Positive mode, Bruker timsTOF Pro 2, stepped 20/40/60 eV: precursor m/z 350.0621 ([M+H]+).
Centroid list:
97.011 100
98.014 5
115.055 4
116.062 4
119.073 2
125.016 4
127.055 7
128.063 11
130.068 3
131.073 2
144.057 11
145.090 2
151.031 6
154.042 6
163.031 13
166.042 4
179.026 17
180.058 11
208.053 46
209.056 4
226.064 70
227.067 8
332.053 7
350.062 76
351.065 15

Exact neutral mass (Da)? 349.0539
What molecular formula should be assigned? C17H16ClNO3S
Count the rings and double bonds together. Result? 10
Write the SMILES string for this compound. C(=O)(Cc1ccsc1)N1CC(C(=O)O)C(c2ccc(Cl)cc2)C1
Compound: (3S,4R)-4-(4-chlorophenyl)-1-[2-(thiophen-3-yl)acetyl]pyrrolidine-3-carboxylic acid
